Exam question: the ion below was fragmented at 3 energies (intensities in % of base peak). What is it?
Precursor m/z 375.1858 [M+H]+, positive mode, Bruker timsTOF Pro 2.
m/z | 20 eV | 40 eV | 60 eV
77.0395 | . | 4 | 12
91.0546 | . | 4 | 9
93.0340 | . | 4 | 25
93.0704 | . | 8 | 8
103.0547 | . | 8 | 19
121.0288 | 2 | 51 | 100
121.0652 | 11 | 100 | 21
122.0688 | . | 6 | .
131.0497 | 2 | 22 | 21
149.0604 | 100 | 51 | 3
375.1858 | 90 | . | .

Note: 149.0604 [C9H9O2+] is the top peak at low CE, replaced by 121.0288 [C7H5O2+] once the energy is high.
FRAGMENTS: 149.0604 C9H9O2+; 131.0497 C9H7O+; 121.0652 C8H9O+; 121.0288 C7H5O2+; 103.0547 C8H7+; 93.0340 C6H5O+; 77.0395 C6H5+
FORMULA: C19H26N4O2S
SMILES: O=C(c1ccccc1OCC)N1CCN(c2nnc(C(C)(C)C)s2)CC1
NAME: 1-(5-tert-butyl-1,3,4-thiadiazol-2-yl)-4-(2-ethoxybenzoyl)piperazine
